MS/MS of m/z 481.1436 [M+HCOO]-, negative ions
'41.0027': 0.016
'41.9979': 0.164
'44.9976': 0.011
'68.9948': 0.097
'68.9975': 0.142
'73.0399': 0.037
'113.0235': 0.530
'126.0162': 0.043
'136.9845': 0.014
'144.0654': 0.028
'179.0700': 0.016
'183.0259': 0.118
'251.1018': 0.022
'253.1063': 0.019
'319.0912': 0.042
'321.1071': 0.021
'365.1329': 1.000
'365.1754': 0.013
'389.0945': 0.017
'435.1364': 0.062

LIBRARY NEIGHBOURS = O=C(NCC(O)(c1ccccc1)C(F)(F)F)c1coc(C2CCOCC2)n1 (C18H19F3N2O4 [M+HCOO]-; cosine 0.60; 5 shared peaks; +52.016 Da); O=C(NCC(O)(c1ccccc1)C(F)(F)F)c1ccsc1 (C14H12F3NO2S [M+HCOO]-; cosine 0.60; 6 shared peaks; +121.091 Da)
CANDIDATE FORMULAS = C18H23F3N2O7 (-0.8 ppm), C20H28F3O3PS (+1.2 ppm), C18H25N6O3PS (+1.7 ppm), C20H27ClF2O6 (-2.4 ppm), C16H24Cl2F2N8 (-3.5 ppm); 126 CHNOPSFCl formulas within 5 ppm
FORMULA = C18H23F3N2O7
FRAGMENTS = 435.1364 C18H22F3N2O7-; 365.1329 C15H20F3N2O5-; 319.0912 C13H14F3N2O4-; 68.9975 C3HO2-; 41.9979 CNO-
SMILES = CCOC(=O)C1C(c2cc(OC)c(OC)c(OC)c2)NC(=O)N(C)C1(O)C(F)(F)F
NAME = ethyl 6-hydroxy-1-methyl-2-oxo-6-(trifluoromethyl)-4-(3,4,5-trimethoxyphenyl)hexahydro-5-pyrimidinecarboxylate
INSTRUMENT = Orbitrap ID-X
COLLISION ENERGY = stepped or merged NCE 15/20/60
